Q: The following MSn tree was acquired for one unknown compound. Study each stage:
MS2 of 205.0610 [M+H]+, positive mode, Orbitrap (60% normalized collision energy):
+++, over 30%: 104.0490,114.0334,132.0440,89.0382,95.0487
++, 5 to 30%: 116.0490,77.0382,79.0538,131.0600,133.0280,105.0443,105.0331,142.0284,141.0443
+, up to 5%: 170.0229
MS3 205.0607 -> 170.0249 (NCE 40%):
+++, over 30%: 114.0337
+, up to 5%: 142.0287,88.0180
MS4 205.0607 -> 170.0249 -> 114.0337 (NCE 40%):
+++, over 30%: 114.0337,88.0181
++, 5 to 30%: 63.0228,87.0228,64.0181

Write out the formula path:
C10H9N2O3+ -(H5NO)-> C10H4NO2+ -(C2O2)-> C8H4N+
Provide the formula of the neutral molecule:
C10H8N2O3
Connectivity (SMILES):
O=C(O)C1=NNC(=O)C1c1ccccc1
